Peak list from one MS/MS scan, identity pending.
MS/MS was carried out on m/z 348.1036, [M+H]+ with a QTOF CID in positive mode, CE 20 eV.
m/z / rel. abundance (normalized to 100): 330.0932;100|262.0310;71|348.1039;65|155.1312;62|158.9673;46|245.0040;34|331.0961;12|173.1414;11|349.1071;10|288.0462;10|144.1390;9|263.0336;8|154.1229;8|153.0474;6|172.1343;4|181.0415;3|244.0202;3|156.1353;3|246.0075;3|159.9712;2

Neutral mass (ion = [M+H]+): 348.1036 - 1.0073 = 347.0963 Da.
87 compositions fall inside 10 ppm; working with C15H22ClNO4S (+1.5 ppm; RDBE 5).
Annotated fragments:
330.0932 C15H21ClNO3S+, loss of water (H2O)
288.0462 C12H15ClNO3S+, loss of C3H8O
262.0310 C10H13ClNO3S+, loss of C5H10O
245.0040 C10H10ClO3S+, loss of C5H13NO
173.1414 C9H19NO2+, loss of C6H4ClO2S
158.9673 C6H4ClOS+, loss of C9H19NO3
155.1312 C9H17NO+, loss of C6H6ClO3S
The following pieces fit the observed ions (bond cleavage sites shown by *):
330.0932 *CC(C)C(C)NC(=O)C(C)(C)S(=O)(=O)c1ccc(Cl)cc1
288.0462 *C(C)NC(=O)C(C)(C)S(=O)(=O)c1ccc(Cl)cc1
262.0310 *NC(=O)C(C)(C)S(=O)(=O)c1ccc(Cl)cc1
245.0040 *C(=O)C(C)(C)S(=O)(=O)c1ccc(Cl)cc1
Structure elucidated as CC(CO)C(C)NC(=O)C(C)(C)S(=O)(=O)c1ccc(Cl)cc1; its formula is C15H22ClNO4S.
